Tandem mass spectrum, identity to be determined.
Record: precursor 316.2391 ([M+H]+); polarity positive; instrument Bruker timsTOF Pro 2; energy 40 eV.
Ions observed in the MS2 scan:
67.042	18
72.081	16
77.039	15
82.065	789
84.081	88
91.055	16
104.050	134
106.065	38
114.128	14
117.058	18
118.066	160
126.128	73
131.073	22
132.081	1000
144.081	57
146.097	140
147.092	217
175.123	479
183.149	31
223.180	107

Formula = C19H29N3O
Groups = amide, tertiary amine, aniline nitrogen, benzene ring, pyrrolidine
Smiles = O=C(CN1CCC(Nc2ccccc2)C1)NCC1CCCCC1
